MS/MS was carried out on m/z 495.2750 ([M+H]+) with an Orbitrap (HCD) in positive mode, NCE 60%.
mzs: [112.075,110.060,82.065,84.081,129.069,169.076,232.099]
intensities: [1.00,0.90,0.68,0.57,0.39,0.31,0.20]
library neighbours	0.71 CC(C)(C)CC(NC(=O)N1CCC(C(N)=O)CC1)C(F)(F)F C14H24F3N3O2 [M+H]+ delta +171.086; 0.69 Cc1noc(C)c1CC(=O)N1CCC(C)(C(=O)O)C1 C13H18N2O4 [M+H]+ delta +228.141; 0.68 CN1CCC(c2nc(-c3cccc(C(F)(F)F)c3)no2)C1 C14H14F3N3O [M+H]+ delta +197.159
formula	C31H34N4O2
rdbe	17
groups	amide, secondary amine, benzene ring, pyrazole
smiles	CCC(=C(c1ccc(OCCNCC=CC(=O)N(C)C)cc1)c1ccc2[nH]ncc2c1)c1ccccc1
